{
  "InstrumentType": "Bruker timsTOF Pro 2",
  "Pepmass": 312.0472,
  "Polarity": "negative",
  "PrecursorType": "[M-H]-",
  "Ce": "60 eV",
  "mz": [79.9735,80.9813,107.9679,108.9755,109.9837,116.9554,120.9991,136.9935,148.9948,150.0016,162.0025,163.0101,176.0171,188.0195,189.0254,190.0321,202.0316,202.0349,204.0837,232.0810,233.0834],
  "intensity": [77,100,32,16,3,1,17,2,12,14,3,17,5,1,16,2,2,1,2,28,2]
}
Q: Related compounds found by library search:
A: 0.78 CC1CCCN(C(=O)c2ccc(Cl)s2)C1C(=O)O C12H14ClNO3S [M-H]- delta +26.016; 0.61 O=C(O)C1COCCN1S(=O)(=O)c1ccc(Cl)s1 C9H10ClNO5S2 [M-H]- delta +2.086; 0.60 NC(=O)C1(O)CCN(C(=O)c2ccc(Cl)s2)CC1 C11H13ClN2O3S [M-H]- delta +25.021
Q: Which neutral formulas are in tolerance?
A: C14H16ClNO3S (+1.7 ppm), C7H15F3NO7P (+2.1 ppm), C11H15Cl2F2N3O (-4.9 ppm); 71 CHNOPSFCl formulas within 10 ppm
Q: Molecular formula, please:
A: C14H16ClNO3S
Q: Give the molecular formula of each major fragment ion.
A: 232.0810 C13H14NOS-; 163.0101 C8H5NOS-; 108.9755 C5HOS-; 80.9813 C4HS-; 79.9735 C4S-
Q: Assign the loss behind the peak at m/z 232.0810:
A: CHClO2
Q: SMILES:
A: O=C(O)C1CC2CCCCC2N1C(=O)c1ccc(Cl)s1
